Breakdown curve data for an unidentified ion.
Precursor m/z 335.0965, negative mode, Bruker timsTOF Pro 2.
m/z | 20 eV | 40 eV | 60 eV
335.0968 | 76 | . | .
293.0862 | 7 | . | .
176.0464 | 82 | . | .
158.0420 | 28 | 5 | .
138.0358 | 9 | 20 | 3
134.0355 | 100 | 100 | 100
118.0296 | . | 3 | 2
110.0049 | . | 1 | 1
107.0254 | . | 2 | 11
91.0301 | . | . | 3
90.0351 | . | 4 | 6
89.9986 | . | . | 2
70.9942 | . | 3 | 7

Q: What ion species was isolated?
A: [M-H]-
Q: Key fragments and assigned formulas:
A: 176.0464 C8H6N3O2-; 158.0420 C7H6F2NO-; 138.0358 C7H5FNO-; 134.0355 C6H4N3O-
Q: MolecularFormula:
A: C15H14F2N4O3
Q: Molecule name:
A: 2-cyclopropyl-4-(difluoromethyl)-N-(3-acetamidopyridin-2-yl)-1,3-oxazole-5-carboxamide
Q: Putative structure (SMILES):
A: CC(=O)Nc1cccnc1NC(=O)c1oc(C2CC2)nc1C(F)F
